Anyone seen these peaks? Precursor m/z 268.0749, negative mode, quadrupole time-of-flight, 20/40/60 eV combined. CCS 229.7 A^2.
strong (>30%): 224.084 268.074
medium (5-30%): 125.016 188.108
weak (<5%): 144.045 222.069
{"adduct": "[M-H]-", "formula": "C13H16ClNO3", "smiles": "Cc1c(Cl)cccc1C(=O)NC(C(=O)O)C(C)C"}
